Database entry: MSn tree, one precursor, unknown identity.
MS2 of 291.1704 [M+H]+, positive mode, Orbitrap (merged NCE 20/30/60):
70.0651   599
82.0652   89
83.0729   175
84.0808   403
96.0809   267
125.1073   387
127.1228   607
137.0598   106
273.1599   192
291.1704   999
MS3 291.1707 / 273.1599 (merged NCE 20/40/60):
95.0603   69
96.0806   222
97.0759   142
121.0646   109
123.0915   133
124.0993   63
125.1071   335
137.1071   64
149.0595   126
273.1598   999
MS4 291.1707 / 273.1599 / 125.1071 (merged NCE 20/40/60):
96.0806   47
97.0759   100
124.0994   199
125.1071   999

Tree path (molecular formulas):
C16H23N2O3+, minus H2O gives C16H21N2O2+, minus C9H8O2 gives C7H13N2+
formula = C16H22N2O3
smiles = COc1ccc(OCC(=O)N2CCN3CCCC3C2)cc1
